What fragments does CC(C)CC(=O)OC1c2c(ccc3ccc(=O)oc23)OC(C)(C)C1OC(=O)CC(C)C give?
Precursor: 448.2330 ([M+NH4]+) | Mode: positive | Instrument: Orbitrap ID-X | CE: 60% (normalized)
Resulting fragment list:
175.039	100
57.070	60
227.071	53
245.081	50
217.087	14
199.076	13
171.081	12
199.039	8
143.086	7
85.065	7
181.065	6
203.034	6
128.062	5
189.055	5
185.060	4
153.070	4
184.052	4
155.086	3
215.071	2
187.040	2
